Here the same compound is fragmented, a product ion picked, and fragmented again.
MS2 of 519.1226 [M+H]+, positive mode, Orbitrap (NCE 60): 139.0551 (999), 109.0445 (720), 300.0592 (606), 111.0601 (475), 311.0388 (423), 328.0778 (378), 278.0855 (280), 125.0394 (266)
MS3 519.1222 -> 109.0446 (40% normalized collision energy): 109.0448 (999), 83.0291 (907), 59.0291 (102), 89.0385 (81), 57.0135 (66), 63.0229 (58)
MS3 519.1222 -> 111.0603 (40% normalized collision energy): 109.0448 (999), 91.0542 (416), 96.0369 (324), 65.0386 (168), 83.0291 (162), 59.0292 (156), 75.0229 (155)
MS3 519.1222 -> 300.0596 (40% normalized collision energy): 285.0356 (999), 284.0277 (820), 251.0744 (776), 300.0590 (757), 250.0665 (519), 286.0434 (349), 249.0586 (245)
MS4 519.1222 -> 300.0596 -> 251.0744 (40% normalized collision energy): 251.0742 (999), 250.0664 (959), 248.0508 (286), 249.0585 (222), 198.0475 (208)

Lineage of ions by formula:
C27H21ClFN4O4+ -(C20H15ClN4O4)-> C7H6F+
1. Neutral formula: C27H20ClFN4O4
2. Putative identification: Alisertib
3. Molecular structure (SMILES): c1(Nc2ncc3c(n2)-c2ccc(Cl)cc2C(c2c(F)cccc2OC)=NC3)ccc(C(=O)O)c(OC)c1
